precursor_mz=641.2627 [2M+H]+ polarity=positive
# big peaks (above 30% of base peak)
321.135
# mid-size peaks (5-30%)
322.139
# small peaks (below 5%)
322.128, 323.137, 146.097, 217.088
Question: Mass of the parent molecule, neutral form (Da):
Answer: 320.1273
Question: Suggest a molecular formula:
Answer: C18H16N4O2
Question: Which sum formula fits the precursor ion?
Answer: C36H33N8O4+
Question: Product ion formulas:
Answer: 321.135 C18H17N4O2+
Question: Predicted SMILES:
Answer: O=C(Nc1ccc2c[nH]nc2c1)C1CC(=O)N(c2ccccc2)C1
Question: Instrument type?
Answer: Bruker timsTOF Pro 2
Question: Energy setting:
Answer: 20 eV
Question: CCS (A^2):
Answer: 257.4
